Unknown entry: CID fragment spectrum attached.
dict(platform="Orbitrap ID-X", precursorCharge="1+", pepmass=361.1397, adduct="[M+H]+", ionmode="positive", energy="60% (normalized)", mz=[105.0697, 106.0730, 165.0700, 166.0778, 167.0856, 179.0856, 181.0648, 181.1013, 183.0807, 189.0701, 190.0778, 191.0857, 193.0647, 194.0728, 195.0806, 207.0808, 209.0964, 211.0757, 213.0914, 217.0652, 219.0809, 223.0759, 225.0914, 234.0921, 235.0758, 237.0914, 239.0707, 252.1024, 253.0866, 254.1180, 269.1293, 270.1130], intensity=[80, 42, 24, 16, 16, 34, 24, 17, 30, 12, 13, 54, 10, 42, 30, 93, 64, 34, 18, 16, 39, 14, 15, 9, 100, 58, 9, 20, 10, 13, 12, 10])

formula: C18H20N2O6
name: L,L-dityrosine
smiles: NC(Cc1ccc(O)c(-c2cc(CC(N)C(=O)O)ccc2O)c1)C(=O)O
